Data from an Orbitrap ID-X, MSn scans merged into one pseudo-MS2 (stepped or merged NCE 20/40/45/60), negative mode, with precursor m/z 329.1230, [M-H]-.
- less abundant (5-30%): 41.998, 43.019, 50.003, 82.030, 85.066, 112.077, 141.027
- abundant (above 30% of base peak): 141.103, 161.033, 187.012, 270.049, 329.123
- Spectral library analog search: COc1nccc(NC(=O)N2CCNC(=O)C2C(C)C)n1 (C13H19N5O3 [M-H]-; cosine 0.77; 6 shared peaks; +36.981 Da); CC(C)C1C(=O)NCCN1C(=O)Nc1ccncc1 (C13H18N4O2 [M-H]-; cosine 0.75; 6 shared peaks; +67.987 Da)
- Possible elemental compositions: C14H17F3N4O2 (-0.3 ppm), C19H20ClFN2 (+1.1 ppm), C9H18ClF3N8 (+2.3 ppm), C17H16F2N4O (+3.2 ppm); 29 CHNOPSFCl formulas within 5 ppm
- What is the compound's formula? C14H17F3N4O2
- Key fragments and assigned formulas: 270.049 C11H7F3N3O2-, 187.012 C7H2F3N2O-, 161.033 C6H4F3N2-, 141.103 C7H13N2O-, 41.998 CNO-
- Fingerprint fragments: 41.998 = cyanate
- Identify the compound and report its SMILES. CC(C)C1C(=O)NCCN1C(=O)Nc1ccc(C(F)(F)F)nc1
